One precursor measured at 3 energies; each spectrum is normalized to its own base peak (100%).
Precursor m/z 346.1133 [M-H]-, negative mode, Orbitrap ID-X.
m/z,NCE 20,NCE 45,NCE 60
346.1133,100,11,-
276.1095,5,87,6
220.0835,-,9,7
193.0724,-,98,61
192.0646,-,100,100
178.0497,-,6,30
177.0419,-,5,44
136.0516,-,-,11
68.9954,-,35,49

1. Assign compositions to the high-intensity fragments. 276.1095 C12H14N5O3-; 193.0724 C8H9N4O2-; 178.0497 C7H6N4O2-; 177.0419 C7H5N4O2-; 68.9954 CF3-
2. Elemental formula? C13H16F3N5O3
3. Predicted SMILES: Cn1c(=O)c2[nH]c(CN3CCC(O)(C(F)(F)F)C3)nc2n(C)c1=O
